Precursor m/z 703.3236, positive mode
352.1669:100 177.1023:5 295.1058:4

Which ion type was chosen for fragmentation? [2M+H]+
Monoisotopic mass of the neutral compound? 351.1583
From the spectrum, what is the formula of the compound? C20H21N3O3
Hydrogen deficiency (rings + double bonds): 12
Functional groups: amide; benzene ring
Structure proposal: c1cc(NC(=O)CNC(=O)Cc2ccccc2)ccc1C(=O)NC1CC1
Which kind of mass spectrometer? Bruker timsTOF Pro 2
Collision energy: 20 eV
Collision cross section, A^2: 269.2
